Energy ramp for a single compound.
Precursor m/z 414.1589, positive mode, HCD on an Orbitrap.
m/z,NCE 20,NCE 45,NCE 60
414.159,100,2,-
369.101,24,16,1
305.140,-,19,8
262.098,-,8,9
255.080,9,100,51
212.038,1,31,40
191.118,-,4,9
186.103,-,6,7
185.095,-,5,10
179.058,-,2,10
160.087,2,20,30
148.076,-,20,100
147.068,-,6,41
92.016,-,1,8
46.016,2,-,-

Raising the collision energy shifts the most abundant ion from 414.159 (C20H24N5O3S+) to 148.076 (C9H10NO+).
ADDUCT	[M+H]+
FRAGMENTS	369.101 C18H17N4O3S+; 305.140 C18H17N4O+; 255.080 C11H15N2O3S+; 212.038 C9H10NO3S+; 160.087 C9H10N3+; 148.076 C9H10NO+; 147.068 C9H9NO+
FORMULA	C20H23N5O3S
SMILES	Cc1cc(-c2cccnc2)nn1CCNC(=O)c1ccc(S(=O)(=O)N(C)C)cc1
